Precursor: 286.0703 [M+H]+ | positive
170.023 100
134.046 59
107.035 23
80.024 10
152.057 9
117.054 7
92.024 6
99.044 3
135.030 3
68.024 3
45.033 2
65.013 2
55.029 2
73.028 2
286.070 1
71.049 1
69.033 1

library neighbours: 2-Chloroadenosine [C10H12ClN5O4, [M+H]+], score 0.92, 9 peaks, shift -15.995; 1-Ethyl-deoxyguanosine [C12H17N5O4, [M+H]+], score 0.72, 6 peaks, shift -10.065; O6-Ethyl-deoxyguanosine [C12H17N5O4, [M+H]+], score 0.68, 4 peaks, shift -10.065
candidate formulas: C10H12ClN5O3 (+0.5 ppm), C8H8FN7O4 (+3.0 ppm), C7H13ClFN5O4 (-3.5 ppm); 17 CHNOPSFCl formulas within 5 ppm
formula: C10H12ClN5O3
class: Nucleosides, nucleotides, and analogues > Purine nucleosides > Purine 2-deoxyribonucleosides
name: Cladribine
smiles: Nc1nc(Cl)nc2c1ncn2C1CC(O)C(CO)O1
instrument: Orbitrap ID-X, MSn scans merged into one pseudo-MS2
collision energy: stepped or merged NCE 20/30/40/60
